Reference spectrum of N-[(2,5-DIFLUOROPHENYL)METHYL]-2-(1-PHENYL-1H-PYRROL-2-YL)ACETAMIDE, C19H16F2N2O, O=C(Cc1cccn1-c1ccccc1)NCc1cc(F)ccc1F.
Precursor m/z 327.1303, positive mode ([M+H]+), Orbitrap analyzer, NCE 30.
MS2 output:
156.0806(999);
144.0617(134);
127.0351(112);
184.0757(89);
282.1097(20)
